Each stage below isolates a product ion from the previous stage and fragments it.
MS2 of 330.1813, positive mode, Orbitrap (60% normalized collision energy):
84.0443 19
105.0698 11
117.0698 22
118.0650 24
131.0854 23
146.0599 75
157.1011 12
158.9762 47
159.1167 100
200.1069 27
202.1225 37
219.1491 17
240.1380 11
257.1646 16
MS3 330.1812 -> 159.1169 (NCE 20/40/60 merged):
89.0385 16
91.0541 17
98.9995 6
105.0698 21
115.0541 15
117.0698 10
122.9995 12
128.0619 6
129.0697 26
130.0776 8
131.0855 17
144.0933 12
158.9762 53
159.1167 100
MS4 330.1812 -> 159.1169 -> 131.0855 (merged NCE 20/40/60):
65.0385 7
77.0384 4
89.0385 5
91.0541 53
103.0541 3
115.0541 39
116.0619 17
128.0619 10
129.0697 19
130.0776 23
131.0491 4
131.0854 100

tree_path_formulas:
C18H24N3O3+ -(C6H9N3O3)-> C12H15+ -(C2H4)-> C10H11+
Which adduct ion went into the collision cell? [M+H]+. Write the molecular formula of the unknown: C18H23N3O3. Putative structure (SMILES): C(CCCCN)c1cccc2c1CN(C1CCC(=O)NC1=O)C2=O. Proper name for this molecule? Lenalidomide-C5-NH2.
